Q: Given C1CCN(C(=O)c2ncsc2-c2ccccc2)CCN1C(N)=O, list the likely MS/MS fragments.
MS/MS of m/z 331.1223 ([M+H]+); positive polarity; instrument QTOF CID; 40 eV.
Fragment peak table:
133.0118:58 / 160.0224:46 (C9H6NS+) / 188.0169:999 (C10H6NOS+) / 231.0589:88 (C12H11N2OS+) / 245.0750:33 (C13H13N2OS+) / 314.0964:493 (C16H16N3O2S+)
CCS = 171.5
